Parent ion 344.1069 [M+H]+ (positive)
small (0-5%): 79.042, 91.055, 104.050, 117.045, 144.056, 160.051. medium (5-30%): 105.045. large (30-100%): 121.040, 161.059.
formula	C17H17N3O3S
precursor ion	C17H18N3O3S+
fragments	160.051 C8H6N3O+; 79.042 C5H5N+
rdbe	11
smiles	CC(C)c1cccc(S(=O)(=O)Nc2cc(-c3cccnc3)on2)c1
instrument	Bruker timsTOF Pro 2
collision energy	40 eV
ccs	193.7
